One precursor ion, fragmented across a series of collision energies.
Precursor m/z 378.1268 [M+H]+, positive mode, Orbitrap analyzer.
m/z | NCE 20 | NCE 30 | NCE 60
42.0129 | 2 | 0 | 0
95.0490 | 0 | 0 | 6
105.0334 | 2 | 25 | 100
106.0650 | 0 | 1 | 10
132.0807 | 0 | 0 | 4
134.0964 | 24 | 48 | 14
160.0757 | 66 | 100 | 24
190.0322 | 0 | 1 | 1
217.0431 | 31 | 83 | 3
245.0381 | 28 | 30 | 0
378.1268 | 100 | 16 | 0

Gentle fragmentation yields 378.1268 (C21H20N3O2S+) as the main ion, while stronger fragmentation makes 105.0334 (C7H5O+) the main ion.
Q: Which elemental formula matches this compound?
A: C21H19N3O2S
Q: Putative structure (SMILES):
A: O=C(Nc1nc(CC(=O)N2CCCc3ccccc32)cs1)c1ccccc1
